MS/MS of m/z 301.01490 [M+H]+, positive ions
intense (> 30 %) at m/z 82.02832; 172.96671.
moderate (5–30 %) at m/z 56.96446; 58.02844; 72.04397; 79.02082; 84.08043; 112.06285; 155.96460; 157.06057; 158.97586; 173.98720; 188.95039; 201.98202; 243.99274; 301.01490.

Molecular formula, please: C12H10Cl2N2O3
Predicted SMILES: Cn1c(Oc2cccc(Cl)c2Cl)cc(=O)n(C)c1=O
MS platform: Orbitrap ID-X
Which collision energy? NCE 60
